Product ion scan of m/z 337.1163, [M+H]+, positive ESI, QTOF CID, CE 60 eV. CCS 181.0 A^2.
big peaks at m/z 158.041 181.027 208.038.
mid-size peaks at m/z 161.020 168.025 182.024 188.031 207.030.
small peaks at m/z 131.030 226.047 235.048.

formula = C17H15F3N2O2
fragments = 208.038 C11H5F3N+; 168.025 C11H3FN+
smiles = Fc1c(-c2ccc(C(=O)NC3CCOCC3)nc2)ccc(F)c1F
